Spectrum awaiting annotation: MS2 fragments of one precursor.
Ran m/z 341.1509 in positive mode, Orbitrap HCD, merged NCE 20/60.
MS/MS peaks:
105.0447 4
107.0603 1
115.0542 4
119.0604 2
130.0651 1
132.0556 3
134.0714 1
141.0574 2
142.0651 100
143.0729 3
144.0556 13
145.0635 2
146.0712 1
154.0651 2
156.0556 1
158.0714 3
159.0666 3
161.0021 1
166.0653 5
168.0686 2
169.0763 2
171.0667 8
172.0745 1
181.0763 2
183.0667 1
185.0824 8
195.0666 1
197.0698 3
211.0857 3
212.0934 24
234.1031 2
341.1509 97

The [M+H]+ assignment implies a neutral mass of 341.1509 - 1.0073 = 340.1436 Da.
Formula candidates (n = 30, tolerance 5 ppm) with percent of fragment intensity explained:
C20H16N6 -0.1 ppm, 99%
C16H21FN2O5 +0.5 ppm, 79%
C12H20N8O2S +1.9 ppm, 80%
C17H25FN2S2 -2.0 ppm, 78%
C17H17FN6O -3.4 ppm, 99%
Tied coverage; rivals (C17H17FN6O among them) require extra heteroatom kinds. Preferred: C20H16N6, -0.1 ppm, RDBE 16.
Interpreting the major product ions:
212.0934 C11H10N5+, loss of C9H7N
211.0857 C11H9N5+, loss of C9H8N
197.0698 C10H7N5+, loss of C10H10N
143.0729 C10H9N+, loss of C10H8N5
142.0651 C10H8N+, loss of C10H9N5
Bond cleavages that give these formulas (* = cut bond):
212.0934 *Cc1cnc2ccc(-c3cnn(C)c3)nn12
211.0857 *Cc1cnc2ccc(-c3cnn(C)c3)nn12
197.0698 *c1cnc2ccc(-c3cnn(C)c3)nn12
143.0729 *Cc1ccc2ncccc2c1
Identification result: NVP-BVU972 (C20H16N6) with SMILES Cn1cc(-c2ccc3ncc(Cc4ccc5ncccc5c4)n3n2)cn1.
Classification: Organoheterocyclic compounds / Quinolines and derivatives
